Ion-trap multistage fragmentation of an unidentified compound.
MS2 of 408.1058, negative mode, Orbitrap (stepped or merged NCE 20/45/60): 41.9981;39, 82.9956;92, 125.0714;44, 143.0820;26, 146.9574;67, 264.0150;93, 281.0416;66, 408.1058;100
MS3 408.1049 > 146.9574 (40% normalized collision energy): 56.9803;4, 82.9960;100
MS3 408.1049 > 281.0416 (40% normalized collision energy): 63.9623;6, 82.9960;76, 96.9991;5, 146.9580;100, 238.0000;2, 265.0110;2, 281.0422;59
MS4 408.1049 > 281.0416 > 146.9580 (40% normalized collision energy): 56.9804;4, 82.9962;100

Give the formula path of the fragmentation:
C18H22N3O4S2- -(C14H19N3O2)-> C4H3O2S2-
C18H22N3O4S2- -(C6H9NO2)-> C12H13N2O2S2- -(C8H10N2)-> C4H3O2S2-
Q: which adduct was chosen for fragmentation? [M-H]-. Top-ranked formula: C18H23N3O4S2. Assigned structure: CC(NC(=O)CCCCC(N)=O)c1ccccc1NS(=O)(=O)c1cccs1.
